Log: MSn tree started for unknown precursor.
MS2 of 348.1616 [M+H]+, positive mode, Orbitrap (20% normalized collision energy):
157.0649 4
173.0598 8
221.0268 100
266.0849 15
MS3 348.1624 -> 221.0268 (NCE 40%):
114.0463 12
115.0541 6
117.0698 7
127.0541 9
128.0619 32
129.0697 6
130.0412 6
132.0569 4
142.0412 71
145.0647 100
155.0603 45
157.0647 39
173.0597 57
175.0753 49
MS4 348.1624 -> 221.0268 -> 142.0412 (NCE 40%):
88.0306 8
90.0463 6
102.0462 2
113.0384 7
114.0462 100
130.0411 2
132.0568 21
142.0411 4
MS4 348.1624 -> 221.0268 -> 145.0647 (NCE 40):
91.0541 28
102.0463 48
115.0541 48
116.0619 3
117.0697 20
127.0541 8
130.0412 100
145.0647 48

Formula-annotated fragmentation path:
C19H26NO3S+ -(C8H17N)-> C11H9O3S+ -(CH3O2S)-> C10H6O+
C19H26NO3S+ -(C8H17N)-> C11H9O3S+ -(CO2S)-> C10H9O+
What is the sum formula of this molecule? C19H25NO3S
Molecular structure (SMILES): CCN(C1CCCCC1)S(=O)(=O)c1ccc(OC)c2ccccc12
